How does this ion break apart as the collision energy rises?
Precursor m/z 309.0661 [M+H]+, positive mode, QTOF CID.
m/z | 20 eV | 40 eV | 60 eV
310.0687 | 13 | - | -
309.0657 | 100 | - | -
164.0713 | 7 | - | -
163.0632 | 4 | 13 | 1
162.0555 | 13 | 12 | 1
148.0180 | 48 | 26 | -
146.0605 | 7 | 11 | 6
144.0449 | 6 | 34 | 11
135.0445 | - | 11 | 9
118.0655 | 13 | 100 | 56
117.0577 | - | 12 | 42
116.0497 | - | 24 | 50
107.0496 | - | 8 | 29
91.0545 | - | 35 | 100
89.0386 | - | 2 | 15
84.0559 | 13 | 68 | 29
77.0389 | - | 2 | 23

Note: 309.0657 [C12H13N4O4S+] is the top peak at low CE, replaced by 91.0545 [C7H7+] once the energy is high.
Question: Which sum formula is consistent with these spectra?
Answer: C12H12N4O4S
Question: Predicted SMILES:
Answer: Cn1nncc1S(=O)(=O)N1CCc2cc(C(=O)O)ccc21
Question: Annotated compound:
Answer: 1-[(1-methyl-1H-1,2,3-triazol-5-yl)sulfonyl]-2,3-dihydro-1H-indole-5-carboxylic acid
